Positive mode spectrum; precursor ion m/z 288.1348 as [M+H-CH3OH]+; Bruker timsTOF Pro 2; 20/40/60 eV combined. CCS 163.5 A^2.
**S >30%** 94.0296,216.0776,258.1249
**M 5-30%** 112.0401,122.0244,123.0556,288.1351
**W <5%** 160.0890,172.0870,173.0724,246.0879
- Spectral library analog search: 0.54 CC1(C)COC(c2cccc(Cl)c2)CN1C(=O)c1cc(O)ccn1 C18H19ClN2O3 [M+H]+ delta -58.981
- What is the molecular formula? C16H21N3O4
- Which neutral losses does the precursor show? CH2O (formaldehyde) to 258.1249
- SMILES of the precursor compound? COC1(c2noc(-c3ncccc3OC(C)C)n2)CCOCC1
- What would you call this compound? 2-[3-(4-methoxyoxan-4-yl)-1,2,4-oxadiazol-5-yl]-3-(propan-2-yloxy)pyridine
